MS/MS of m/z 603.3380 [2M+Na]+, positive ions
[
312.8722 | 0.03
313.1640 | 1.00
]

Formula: C15H22N4O2. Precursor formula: C30H44N8NaO4+. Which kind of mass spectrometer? Bruker timsTOF Pro 2. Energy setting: 60 eV. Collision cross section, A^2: 248.7.
